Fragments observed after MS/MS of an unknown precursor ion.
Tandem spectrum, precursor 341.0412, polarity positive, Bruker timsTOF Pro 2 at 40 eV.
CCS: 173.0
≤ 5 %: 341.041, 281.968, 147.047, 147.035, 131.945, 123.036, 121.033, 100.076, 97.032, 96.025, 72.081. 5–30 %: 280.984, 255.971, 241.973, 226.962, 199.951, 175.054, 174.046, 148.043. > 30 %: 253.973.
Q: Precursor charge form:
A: [M+H]+
Q: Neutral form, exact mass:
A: 340.0335
Q: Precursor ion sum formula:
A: C13H15BrFN4O+
Q: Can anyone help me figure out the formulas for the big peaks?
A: 280.984 C10H7BrFN4+; 253.973 C9H6BrFN3+; 174.046 C9H5FN3+
Q: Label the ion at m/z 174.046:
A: C9H5FN3+
Q: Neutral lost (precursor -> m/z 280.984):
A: C3H8O
Q: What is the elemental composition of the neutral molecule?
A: C13H14BrFN4O
Q: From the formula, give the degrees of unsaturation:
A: 8
Q: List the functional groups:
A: amide, pyridine, pyrazole, aryl fluoride, aryl bromide
Q: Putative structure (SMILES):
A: c1cc(-c2nn(CC(=O)NCCC)cc2Br)ncc1F
Q: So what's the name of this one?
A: 2-[4-bromo-3-(5-fluoropyridin-2-yl)-1H-pyrazol-1-yl]-N-propylacetamide
